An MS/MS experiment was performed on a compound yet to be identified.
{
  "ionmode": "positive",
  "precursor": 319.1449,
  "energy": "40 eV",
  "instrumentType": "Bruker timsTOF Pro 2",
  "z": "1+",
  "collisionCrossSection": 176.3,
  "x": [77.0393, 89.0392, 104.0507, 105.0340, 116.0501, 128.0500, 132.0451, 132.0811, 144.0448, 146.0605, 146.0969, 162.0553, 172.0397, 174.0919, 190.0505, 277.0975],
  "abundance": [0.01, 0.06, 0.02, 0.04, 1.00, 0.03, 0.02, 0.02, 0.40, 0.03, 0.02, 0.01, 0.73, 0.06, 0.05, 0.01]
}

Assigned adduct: [M+H]+. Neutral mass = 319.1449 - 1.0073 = 318.1376 Da.
Within 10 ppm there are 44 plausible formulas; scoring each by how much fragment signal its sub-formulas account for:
C17H19FN2O3 -1.1 ppm, 99%
C8H21F2N6O3P -1.4 ppm, 97%
C20H18N2O2 +2.5 ppm, 97%
C17H22N2O2S -8.1 ppm, 97%
C8H24FN6O2PS -8.4 ppm, 95%
Fragment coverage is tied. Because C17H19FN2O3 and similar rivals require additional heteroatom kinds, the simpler C20H18N2O2 is chosen (+2.5 ppm; RDBE 13).
Main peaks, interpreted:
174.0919 C11H12NO+, loss of C9H7NO
172.0397 C10H6NO2+, loss of C10H13N
146.0605 C9H8NO+, loss of C11H11NO
144.0448 C9H6NO+, loss of C11H13NO
116.0501 C8H6N+, loss of C12H13NO2
89.0392 C7H5+, loss of C13H14N2O2
Likely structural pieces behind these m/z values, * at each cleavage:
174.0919 *C(=O)N1c2ccccc2CCC1C
172.0397 *C(=O)c1coc(-c2ccccc2)n1
146.0605 *c1coc(-c2ccccc2)n1
144.0448 *c1coc(-c2ccccc2)n1
Spectrum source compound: CC1CCc2ccccc2N1C(=O)c1coc(-c2ccccc2)n1, C20H18N2O2.
